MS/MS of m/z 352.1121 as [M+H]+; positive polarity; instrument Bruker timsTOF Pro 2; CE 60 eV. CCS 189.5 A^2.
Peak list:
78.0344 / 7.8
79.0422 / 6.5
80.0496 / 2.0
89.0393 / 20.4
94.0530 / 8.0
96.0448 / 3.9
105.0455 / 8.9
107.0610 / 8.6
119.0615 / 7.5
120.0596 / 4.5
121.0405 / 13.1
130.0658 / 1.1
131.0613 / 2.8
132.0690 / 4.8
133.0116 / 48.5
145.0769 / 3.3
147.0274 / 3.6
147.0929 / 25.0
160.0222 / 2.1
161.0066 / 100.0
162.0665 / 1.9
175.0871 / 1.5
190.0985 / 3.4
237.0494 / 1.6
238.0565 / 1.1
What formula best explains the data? C19H17N3O2S
Report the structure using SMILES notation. O=C(NC1CCCN(c2cccnc2)C1=O)c1cc2ccccc2s1
